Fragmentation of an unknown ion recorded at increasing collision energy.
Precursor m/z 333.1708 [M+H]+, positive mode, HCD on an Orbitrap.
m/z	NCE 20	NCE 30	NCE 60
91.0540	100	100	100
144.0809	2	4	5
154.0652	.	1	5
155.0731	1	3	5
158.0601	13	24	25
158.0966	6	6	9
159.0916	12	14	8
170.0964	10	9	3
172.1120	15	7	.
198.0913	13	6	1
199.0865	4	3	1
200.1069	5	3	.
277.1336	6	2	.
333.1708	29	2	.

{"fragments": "91.0540 C7H7+", "formula": "C20H20N4O", "smiles": "Cc1ccc(-n2nnc(C(=O)NCc3ccccc3)c2C2CC2)cc1", "name": "N-benzyl-5-cyclopropyl-1-(4-methylphenyl)-1H-1,2,3-triazole-4-carboxamide"}
